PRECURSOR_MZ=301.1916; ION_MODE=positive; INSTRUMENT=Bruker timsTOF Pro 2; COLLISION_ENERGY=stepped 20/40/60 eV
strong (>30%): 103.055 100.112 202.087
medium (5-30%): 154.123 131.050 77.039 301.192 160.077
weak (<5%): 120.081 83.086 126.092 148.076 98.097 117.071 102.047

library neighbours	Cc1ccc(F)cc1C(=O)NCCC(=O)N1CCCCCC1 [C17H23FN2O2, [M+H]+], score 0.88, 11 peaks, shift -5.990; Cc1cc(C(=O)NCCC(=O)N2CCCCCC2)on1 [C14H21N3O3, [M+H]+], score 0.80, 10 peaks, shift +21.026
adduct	[M+H-NH3]+
candidate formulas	C18H27N3O2 (+1.7 ppm), C11H24FN9O (+6.6 ppm), C15H31N3O2S (-8.9 ppm); 12 CHNOPSFCl formulas within 10 ppm
formula	C18H27N3O2
precursor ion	C18H25N2O2+
smiles	C(CNC(=O)C(C)(N)c1ccccc1)C(=O)N1CCCC(C)C1
